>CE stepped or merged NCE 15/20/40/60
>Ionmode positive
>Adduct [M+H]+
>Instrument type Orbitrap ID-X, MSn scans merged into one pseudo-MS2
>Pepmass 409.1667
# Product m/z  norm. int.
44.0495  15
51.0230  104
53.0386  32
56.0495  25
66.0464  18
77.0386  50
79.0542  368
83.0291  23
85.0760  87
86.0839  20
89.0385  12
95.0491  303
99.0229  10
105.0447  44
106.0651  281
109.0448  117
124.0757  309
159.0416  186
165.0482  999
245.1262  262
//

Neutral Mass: 408.1596
Formula: C20H23F3N4S
Smiles: Cc1cc(C)nc(NC(=S)N2CCN(Cc3ccc(C(F)(F)F)cc3)CC2)c1
